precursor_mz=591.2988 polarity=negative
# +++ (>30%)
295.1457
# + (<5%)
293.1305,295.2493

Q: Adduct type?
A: [2M-H]-
Q: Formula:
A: C18H20N2O2
Q: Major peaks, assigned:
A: 295.1457 C18H19N2O2-
Q: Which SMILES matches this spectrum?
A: O=C(c1cncc(O)c1)N1CCCC(C)(c2ccccc2)C1
Q: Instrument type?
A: Bruker timsTOF Pro 2
Q: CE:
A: stepped 20/40/60 eV
Q: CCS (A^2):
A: 238.8
